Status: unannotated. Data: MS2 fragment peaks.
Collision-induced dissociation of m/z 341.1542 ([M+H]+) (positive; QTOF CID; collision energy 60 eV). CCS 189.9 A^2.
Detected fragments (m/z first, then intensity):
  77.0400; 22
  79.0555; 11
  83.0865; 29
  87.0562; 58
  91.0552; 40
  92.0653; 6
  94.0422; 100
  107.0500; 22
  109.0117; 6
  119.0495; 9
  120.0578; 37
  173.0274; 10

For [M+H]+ the neutral molecule weighs 341.1542 - 1.0073 = 340.1469.
57 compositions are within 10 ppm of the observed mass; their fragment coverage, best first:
C17H20N6S -0.3 ppm, 100%
C16H24N2O4S +3.7 ppm, 100%
C10H25N6O3PS +6.7 ppm, 100%
Although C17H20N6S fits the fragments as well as C16H24N2O4S does, the formula is C16H24N2O4S (+3.7 ppm, RDBE 6).
Taking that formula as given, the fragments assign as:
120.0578 C8H8O+, loss of C8H17N2O3S
107.0500 C7H7O+, loss of C9H18N2O3S
94.0422 C6H6O+, loss of C10H19N2O3S
91.0552 C7H7+, loss of C9H18N2O4S
87.0562 C3H7N2O+, loss of C13H18O3S
83.0865 C6H11+, loss of C10H14N2O4S
77.0400 C6H5+, loss of C10H20N2O4S; phenyl
Substructures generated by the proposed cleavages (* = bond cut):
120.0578 *CCOc1ccc(*)cc1
107.0500 *COc1ccc(*)cc1
94.0422 *Oc1ccc(*)cc1
87.0562 *CCNC(=O)N*
ID: c1(OCCNC(=O)NC2CCCCC2)ccc(S(C)(=O)=O)cc1  FORMULA: C16H24N2O4S
